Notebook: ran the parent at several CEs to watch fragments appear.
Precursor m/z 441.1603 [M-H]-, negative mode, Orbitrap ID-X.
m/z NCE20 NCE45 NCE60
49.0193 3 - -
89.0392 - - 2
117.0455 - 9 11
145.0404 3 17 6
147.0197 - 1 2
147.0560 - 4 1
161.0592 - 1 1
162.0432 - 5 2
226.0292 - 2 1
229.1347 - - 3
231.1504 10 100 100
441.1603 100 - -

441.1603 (C22H25N4O4S-) is most intense at low collision energy but is overtaken by 231.1504 (C14H19N2O-) at high collision energy.
Fragments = 231.1504 C14H19N2O-; 117.0455 C7H5N2-
Formula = C22H26N4O4S
Smiles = Cc1cccc(CNC(=O)C2CCN(S(=O)(=O)c3ccc(-c4cc(C)[nH]n4)o3)CC2)c1
Name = 1-{[5-(3-METHYL-1H-PYRAZOL-5-YL)FURAN-2-YL]SULFONYL}-N-[(3-METHYLPHENYL)METHYL]PIPERIDINE-4-CARBOXAMIDE
